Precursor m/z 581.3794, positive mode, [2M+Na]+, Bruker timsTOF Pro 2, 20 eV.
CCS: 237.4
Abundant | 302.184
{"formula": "C15H25N3O2", "precursor_ion": "C30H50N6NaO4+"}
